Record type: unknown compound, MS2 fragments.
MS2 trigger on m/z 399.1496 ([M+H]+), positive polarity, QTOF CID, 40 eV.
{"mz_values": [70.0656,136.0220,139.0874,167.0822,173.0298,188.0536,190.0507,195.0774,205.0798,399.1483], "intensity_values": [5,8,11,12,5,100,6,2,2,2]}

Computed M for [M+H]+: 399.1496 - 1.0073 = 398.1423
Formula: C20H22N4O3S, +2.7 ppm, RDBE 12 (one of 148 candidates at 10 ppm).
Main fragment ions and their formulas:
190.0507 C10H8NO3+, loss of C10H15N3S
188.0536 C11H10NS+, loss of C9H13N3O3
173.0298 C10H7NS+, loss of C10H16N3O3
167.0822 C8H11N2O2+, loss of C12H12N2OS
139.0874 C7H11N2O+, loss of C13H12N2O2S
136.0220 C7H6NS+, loss of C13H17N3O3
70.0656 C4H8N+, loss of C16H15N3O3S; pyrrolinium (proline/pyrrolidine immonium)
Bond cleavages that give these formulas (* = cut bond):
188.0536 *CCCC(*)c1nc2ccccc2s1
173.0298 *CCC(*)c1nc2ccccc2s1
167.0822 *CN1C(=O)NC2(CCCC2)C1=O
136.0220 *c1nc2ccccc2s1
Final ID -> O=C1NC2(CCCC2)C(=O)N1CC(=O)N1CCCC1c1nc2ccccc2s1 | C20H22N4O3S
A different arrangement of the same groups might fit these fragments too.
